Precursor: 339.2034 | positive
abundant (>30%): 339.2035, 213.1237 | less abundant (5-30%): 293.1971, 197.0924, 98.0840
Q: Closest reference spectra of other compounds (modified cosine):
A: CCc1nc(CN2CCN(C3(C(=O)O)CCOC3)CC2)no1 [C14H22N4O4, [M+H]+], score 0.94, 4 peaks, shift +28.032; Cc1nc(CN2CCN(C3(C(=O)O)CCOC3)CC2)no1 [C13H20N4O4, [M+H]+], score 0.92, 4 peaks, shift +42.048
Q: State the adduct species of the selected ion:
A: [M+H]+
Q: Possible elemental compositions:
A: C17H22N8 (-1.8 ppm), C16H26N4O4 (+2.1 ppm), C15H31ClN2O4 (-3.3 ppm), C10H27N8O3P (+5.2 ppm); 26 CHNOPSFCl formulas within 10 ppm
Q: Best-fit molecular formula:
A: C16H26N4O4
Q: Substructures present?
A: carboxylic acid, tertiary amine, piperazine
Q: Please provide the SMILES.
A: CC(C)(C)c1nc(CN2CCN(C3(C(=O)O)CCOC3)CC2)no1
Q: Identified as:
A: 3-{4-[(5-tert-butyl-1,2,4-oxadiazol-3-yl)methyl]piperazin-1-yl}oxolane-3-carboxylic acid
Q: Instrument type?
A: Bruker timsTOF Pro 2
Q: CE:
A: 20 eV
Q: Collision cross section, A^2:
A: 185.7
